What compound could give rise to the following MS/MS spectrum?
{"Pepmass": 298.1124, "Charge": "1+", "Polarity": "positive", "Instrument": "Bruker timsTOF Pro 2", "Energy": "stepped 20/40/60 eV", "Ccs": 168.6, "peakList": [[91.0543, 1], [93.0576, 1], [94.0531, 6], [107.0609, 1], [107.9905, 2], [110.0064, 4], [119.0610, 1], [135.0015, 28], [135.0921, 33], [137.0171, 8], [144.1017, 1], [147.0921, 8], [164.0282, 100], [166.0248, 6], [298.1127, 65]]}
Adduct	[M+H]+
Formula	C15H15N5S
Smiles	c1nc(N2CCc3c(ncn3C3CC3)C2)c2sccc2n1
